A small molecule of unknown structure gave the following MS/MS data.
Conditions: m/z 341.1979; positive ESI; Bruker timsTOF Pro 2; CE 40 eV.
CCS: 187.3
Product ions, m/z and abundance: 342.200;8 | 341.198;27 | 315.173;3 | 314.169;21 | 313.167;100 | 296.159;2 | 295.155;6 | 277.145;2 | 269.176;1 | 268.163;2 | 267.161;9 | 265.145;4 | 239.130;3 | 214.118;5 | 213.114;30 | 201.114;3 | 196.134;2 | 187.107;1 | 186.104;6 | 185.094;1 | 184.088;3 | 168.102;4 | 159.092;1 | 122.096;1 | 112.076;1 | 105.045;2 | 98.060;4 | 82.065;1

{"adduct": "[M+H]+", "precursor_ion": "C19H25N4O2+", "formula": "C19H24N4O2", "rdbe": "10", "smiles": "CCOC(=O)C1CCN(c2nc(-c3cccnc3)nc(C)c2C)CC1", "name": "ethyl 1-[5,6-dimethyl-2-(pyridin-3-yl)pyrimidin-4-yl]piperidine-4-carboxylate"}
